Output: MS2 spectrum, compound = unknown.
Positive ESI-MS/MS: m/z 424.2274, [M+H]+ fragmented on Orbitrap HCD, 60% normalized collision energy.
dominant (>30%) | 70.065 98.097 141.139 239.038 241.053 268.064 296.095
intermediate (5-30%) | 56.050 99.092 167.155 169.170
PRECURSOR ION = C24H31ClN5+
FORMULA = C24H30ClN5
SMILES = CCCN1CCN(CCCNc2nc(-c3ccc(Cl)cc3)nc3ccccc23)CC1
